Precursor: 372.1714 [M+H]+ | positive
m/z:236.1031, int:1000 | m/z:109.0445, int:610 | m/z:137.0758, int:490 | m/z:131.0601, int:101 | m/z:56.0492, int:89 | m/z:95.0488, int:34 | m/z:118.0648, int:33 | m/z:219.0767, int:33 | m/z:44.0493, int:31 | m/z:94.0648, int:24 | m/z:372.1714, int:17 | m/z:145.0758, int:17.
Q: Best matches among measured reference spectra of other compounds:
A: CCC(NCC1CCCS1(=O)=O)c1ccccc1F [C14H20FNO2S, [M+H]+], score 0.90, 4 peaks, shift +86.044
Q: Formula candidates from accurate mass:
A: C20H22FN3O3 (-1.1 ppm), C11H24F2N7O3P (-1.4 ppm), C15H31ClNO5P (+3.5 ppm), C15H25F4N3OS (-3.6 ppm); 37 CHNOPSFCl formulas within 5 ppm
Q: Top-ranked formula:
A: C20H22FN3O3
Q: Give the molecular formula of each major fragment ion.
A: 236.1031 C11H14N3O3+, 137.0758 C9H10F+, 131.0601 C8H7N2+, 109.0445 C7H6F+, 56.0492 C3H6N+
Q: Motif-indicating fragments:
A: 109.0445 = fluorobenzyl
Q: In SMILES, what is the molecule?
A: CC(C)(NCC(O)Cn1c(-c2ccccc2)noc1=O)c1cccc(F)c1
Q: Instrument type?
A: Orbitrap ID-X
Q: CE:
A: merged NCE 15/20/60
